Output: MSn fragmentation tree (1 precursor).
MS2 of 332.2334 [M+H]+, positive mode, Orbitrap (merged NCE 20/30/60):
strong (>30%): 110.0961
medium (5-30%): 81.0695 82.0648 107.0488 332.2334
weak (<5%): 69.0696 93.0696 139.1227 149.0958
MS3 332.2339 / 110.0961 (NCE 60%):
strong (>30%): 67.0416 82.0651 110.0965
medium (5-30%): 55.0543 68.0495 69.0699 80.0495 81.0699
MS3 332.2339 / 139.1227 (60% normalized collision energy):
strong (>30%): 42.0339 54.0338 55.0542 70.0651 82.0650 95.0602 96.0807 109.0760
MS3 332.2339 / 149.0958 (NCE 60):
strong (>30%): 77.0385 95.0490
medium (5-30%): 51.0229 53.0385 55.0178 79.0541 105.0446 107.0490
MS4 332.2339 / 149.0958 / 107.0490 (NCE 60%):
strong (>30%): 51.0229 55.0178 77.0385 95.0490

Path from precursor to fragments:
C19H30N3O2+, minus C12H18N2O2 gives C7H12N+
C19H30N3O2+, minus C11H15NO2 gives C8H15N2+
C19H30N3O2+, minus C9H17N3O gives C10H13O+, minus C3H6 gives C7H7O+
- Neutral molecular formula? C19H29N3O2
- Structure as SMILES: CC(C)Oc1cccc(CNC(=O)CNC2CCNC23CCC3)c1
